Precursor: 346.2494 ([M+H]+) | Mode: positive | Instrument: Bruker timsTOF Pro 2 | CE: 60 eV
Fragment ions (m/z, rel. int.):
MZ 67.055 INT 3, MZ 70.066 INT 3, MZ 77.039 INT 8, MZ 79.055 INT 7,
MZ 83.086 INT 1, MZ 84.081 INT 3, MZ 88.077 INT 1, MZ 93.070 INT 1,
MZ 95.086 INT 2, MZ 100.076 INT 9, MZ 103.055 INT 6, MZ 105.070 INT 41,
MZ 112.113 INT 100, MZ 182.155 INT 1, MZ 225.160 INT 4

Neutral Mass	345.2416
Diagnostic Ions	100.076 = methylene-morpholinium; 84.081 = tetrahydropyridinium (piperidine type); 77.039 = phenyl
Formula	C20H31N3O2
Groups	tertiary amine; urea; benzene ring; piperidine; morpholine
Smiles	Cc1ccccc1CNC(=O)N1CCC(CCN2CCOCC2)CC1
